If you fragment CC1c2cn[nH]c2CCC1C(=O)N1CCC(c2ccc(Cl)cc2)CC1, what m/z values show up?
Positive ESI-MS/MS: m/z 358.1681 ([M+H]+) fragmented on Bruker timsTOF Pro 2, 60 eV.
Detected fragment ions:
mass/charge | rel. int. % | Ion
:--- | :--- | :---
125.0159 | 100 | C7H6Cl+
135.0926 | 78 | 
129.0707 | 51 | C10H9+
81.0454 | 48 | C4H5N2+
144.0939 | 31 | C11H12+
196.0894 | 23 | C11H15ClN+
107.0611 | 22 | C6H7N2+
151.0318 | 22 | C9H8Cl+
128.0627 | 19 | C10H8+
108.0813 | 17 | C7H10N+
115.0549 | 14 | C9H7+
116.0624 | 14 | C9H8+
CCS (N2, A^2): 197.9
